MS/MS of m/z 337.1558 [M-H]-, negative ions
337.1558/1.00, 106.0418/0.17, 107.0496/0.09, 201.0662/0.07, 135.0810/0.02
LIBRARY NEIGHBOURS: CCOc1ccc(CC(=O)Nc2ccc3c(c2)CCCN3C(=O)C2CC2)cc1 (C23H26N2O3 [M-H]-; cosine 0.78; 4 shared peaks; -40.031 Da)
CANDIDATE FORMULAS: C20H22N2O3 (+0.1 ppm), C11H24FN6O3P (-0.2 ppm), C12H26N4O5S (+2.0 ppm), C14H28Cl2N4O (-2.8 ppm); 22 CHNOPSFCl formulas within 5 ppm
FORMULA: C20H22N2O3
FRAGMENTS: 201.0662 C11H9N2O2-, 107.0496 C7H7O-, 106.0418 C7H6O-
NAME: 2-(4-ethoxyphenyl)-N-[3-(2-oxopyrrolidin-1-yl)phenyl]acetamide
SMILES: CCOc1ccc(CC(=O)Nc2cccc(N3CCCC3=O)c2)cc1
INSTRUMENT: Orbitrap ID-X
COLLISION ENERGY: 20% (normalized)
